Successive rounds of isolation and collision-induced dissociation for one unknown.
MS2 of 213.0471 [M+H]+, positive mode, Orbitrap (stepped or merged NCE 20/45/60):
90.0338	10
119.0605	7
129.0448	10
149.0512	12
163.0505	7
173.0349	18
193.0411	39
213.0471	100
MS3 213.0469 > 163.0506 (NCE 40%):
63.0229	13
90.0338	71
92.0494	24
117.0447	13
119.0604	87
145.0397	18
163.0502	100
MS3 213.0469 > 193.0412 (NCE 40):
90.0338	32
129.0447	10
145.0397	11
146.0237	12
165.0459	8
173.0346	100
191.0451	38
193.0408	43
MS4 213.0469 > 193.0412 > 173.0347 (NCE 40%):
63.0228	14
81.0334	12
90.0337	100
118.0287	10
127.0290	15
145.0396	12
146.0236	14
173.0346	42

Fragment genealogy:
C9H7F2N2O2+ -(CF2)-> C8H7N2O2+
C9H7F2N2O2+ -(FH)-> C9H6FN2O2+ -(FH)-> C9H5N2O2+
{"formula": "C9H6F2N2O2", "smiles": "O=C(O)c1ccc2nc(C(F)F)[nH]c2c1", "name": "2-(difluoromethyl)-1H-1,3-benzodiazole-5-carboxylic acid"}
